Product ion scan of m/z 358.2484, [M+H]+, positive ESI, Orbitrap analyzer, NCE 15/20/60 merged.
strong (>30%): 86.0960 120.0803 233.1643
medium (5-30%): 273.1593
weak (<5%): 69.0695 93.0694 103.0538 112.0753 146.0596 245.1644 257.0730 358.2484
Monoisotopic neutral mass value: 357.2416
Precursor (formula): C21H32N3O2+
Top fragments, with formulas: 273.1593 C16H21N2O2+; 233.1643 C14H21N2O+; 120.0803 C8H10N+; 103.0538 C8H7+; 86.0960 C5H12N+
Suggest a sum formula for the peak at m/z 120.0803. C8H10N+
Neutral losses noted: C5H11N (piperidine) to 273.1593
Substructure-indicative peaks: 120.0803 = phenylalanine immonium
Which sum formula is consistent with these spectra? C21H31N3O2
Degrees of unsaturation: 8
Structural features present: amide, urea, benzene ring, piperidine
SMILES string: C(Cc1ccccc1)(NC(=O)NC1CCCCC1)C(=O)N1CCCCC1
